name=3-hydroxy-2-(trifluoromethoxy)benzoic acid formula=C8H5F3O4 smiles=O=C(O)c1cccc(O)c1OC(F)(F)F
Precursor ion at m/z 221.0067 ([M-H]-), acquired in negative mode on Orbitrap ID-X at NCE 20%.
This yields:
Weak [<5%]: [177.0165 [C7H4F3O2-]]
Medium [5-30%]: [111.0249, 221.0062 [C8H4F3O4-]]
Strong [>30%]: [84.9903 [CF3O-], 91.0186 [C6H3O-]]
